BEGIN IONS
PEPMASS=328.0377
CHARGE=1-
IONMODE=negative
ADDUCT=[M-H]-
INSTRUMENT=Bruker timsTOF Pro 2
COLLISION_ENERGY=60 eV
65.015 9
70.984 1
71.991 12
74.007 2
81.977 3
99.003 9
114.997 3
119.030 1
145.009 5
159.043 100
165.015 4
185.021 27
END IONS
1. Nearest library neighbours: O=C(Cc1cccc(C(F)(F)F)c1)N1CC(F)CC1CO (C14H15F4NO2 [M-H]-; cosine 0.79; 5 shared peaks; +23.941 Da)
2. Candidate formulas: C21H6F3N (-0.8 ppm), C13H10F3N3O2S (+1.2 ppm), C13H7F4N3O3 (+8.0 ppm), C10H14F3N3O2S2 (-9.0 ppm); 88 CHNOPSFCl formulas within 10 ppm
3. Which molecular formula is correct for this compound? C13H10F3N3O2S
4. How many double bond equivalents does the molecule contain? 9
5. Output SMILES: NC(=O)c1csc(NC(=O)Cc2cccc(C(F)(F)F)c2)n1
